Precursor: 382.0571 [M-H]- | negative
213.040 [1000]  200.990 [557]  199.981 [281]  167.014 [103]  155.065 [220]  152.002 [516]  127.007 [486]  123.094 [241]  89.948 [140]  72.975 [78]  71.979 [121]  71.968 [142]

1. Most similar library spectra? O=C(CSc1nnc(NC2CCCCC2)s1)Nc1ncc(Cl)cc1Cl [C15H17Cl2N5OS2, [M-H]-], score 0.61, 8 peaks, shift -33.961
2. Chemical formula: C15H18ClN5OS2
3. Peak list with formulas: 200.990 C7H6ClN2OS-, 127.007 C5H4ClN2-, 72.975 C2HOS-, 71.968 C2OS-
4. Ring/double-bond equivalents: 9
5. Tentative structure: S(CC(=O)Nc1ccc(Cl)cn1)c1nnc(NC2CCCCC2)s1
6. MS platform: Bruker timsTOF Pro 2
7. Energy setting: 40 eV
8. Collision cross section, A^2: 195.8
